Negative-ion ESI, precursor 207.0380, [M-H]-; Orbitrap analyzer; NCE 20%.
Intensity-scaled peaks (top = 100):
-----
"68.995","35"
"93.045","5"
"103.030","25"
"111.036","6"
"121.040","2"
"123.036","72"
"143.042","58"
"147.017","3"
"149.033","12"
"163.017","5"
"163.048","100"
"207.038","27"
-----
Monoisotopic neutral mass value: 208.0460. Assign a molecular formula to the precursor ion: C7H6F3N2O2-. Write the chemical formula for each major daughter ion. 163.048 C6H6F3N2-, 143.042 C6H5F2N2-, 123.036 C6H4FN2-, 103.030 C6H3N2-, 68.995 CF3-. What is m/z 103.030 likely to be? C6H3N2-. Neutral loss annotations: CO2 (carbon dioxide) to 163.048. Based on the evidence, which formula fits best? C7H7F3N2O2. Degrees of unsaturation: 4. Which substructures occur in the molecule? carboxylic acid; pyrazole; trifluoromethyl. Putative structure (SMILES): C(F)(F)(F)c1nn(CC(=O)O)cc1C.
